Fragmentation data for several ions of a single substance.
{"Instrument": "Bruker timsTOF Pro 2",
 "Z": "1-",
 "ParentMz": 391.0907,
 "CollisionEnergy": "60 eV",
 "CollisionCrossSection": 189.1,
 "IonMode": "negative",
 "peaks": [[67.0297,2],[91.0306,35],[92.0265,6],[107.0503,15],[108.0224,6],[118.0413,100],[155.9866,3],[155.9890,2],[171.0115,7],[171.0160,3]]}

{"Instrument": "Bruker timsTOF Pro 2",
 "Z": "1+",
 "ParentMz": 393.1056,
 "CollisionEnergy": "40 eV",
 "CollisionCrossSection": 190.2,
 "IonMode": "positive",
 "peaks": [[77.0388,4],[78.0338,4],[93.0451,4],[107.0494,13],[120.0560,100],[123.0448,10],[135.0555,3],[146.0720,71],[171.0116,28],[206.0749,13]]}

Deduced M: 392.0980 from 391.0907 as [M-H]-; 392.0983 from 393.1056 as [M+H]+.
- Based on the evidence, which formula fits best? C17H20N4O3S2
- Assigned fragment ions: from the [M-H]- precursor, 171.0115 C7H7O3S-; 118.0413 C6H4N3-; 107.0503 C7H7O-
- Give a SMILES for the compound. COc1ccc(S(=O)(=O)NC(CCSC)c2nnc3ccccn23)cc1
